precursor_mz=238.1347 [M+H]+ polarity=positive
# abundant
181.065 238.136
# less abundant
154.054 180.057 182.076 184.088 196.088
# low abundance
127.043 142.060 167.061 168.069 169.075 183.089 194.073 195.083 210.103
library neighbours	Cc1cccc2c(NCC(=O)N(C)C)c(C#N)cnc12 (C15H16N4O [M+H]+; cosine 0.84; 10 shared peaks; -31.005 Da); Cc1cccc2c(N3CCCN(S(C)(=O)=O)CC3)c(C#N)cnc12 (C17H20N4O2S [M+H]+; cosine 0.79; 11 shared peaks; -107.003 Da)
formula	C15H15N3
fragments	196.088 C12H10N3+; 184.088 C11H10N3+; 181.065 C11H7N3+; 180.057 C11H6N3+; 154.054 C10H6N2+
rdbe	10
smiles	Cc1cccc2c(N3CCCC3)c(C#N)cnc12
name	8-methyl-4-(pyrrolidin-1-yl)quinoline-3-carbonitrile
instrument	Bruker timsTOF Pro 2
collision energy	stepped 20/40/60 eV
ccs	154.9
